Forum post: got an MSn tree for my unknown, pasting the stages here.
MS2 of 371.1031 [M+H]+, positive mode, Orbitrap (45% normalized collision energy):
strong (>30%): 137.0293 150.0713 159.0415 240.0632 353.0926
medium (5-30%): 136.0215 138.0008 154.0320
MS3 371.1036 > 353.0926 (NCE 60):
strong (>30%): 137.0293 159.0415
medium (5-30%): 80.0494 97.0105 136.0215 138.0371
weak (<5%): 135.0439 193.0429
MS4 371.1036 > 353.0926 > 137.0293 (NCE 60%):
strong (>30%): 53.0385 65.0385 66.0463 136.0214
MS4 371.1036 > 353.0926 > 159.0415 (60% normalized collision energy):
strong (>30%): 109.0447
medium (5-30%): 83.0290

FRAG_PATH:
C17H18F3N2O2S+ -(H2O)-> C17H16F3N2OS+ -(C10H9F3NO)-> C7H7NS+
C17H18F3N2O2S+ -(H2O)-> C17H16F3N2OS+ -(C9H10N2OS)-> C8H6F3+
1. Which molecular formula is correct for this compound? C17H17F3N2O2S
2. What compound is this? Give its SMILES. CN(Cc1ccccc1C(F)(F)F)C(=O)c1cnc(C2CCCO2)s1
